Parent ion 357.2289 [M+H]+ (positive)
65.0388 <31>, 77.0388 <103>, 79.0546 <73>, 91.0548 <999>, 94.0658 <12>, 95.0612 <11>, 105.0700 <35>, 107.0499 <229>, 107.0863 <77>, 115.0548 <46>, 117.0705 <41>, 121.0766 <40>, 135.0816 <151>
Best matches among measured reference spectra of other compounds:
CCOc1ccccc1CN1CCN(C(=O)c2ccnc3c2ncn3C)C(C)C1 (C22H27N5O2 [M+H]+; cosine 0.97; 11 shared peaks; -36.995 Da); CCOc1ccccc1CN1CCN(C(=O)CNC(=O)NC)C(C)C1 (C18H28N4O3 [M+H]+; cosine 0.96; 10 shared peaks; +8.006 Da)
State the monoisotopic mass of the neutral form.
356.2212
Elemental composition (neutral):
C20H28N4O2
Best-matching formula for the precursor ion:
C20H29N4O2+
Peak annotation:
135.0816 C9H11O+; 107.0863 C8H11+; 107.0499 C7H7O+; 91.0548 C7H7+; 77.0388 C6H5+
Q: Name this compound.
(5R,6S)-5-({[(2-ethoxyphenyl)methyl]amino}methyl)-1-methyl-6-(1-methyl-1H-pyrazol-4-yl)piperidin-2-one
Elucidated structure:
CCOc1ccccc1CNCC1CCC(=O)N(C)C1c1cnn(C)c1
Instrument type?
Bruker timsTOF Pro 2
Which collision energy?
60 eV
Collision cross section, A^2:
186.7
